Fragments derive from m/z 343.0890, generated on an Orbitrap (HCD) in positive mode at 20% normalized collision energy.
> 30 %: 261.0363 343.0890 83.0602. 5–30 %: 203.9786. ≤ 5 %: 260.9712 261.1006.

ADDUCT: [M+H]+
FORMULA: C13H18N4O3S2
PRECURSOR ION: C13H19N4O3S2+
SMILES: Cc1cc(S(N)(=O)=O)sc1C(=O)NCCCn1ccnc1C
